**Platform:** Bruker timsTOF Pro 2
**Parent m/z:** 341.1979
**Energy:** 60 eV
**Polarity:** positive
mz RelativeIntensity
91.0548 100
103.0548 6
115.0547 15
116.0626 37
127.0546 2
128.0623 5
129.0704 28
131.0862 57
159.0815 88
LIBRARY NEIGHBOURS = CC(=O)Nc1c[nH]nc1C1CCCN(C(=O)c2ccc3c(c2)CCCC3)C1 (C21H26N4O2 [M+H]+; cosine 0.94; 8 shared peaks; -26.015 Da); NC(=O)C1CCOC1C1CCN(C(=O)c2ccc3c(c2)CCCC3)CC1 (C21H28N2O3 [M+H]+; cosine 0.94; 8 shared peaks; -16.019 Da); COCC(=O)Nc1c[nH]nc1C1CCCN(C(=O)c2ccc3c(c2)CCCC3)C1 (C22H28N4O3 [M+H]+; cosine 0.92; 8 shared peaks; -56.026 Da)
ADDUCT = [M+H]+
FORMULA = C19H24N4O2
FRAGMENTS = 159.0815 C11H11O+, 131.0862 C10H11+, 91.0548 C7H7+
GROUPS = amide; benzene ring; morpholine
SMILES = CCn1cnnc1C1CN(C(=O)c2ccc3c(c2)CCCC3)CCO1
